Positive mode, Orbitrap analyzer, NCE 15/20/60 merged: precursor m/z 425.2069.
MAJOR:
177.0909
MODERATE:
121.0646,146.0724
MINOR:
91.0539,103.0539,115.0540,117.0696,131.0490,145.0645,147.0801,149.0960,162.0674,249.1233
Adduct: [M+H]+
Formula: C24H28N2O5
Name: N-(5,6-dimethoxy-2,3-dihydro-1H-inden-1-yl)-2-{[1-(2-methoxyethyl)-1H-indol-4-yl]oxy}acetamide
Smiles: COCCn1ccc2c(OCC(=O)NC3CCc4cc(OC)c(OC)cc43)cccc21
